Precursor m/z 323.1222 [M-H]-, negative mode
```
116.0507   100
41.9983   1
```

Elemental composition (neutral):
C19H20N2OS
Key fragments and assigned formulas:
116.0507 C8H6N-
Canonical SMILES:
O=C(NCC1(c2ccsc2)CCCC1)c1cc2ccccc2[nH]1
Instrument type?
Orbitrap ID-X
CE:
NCE 60
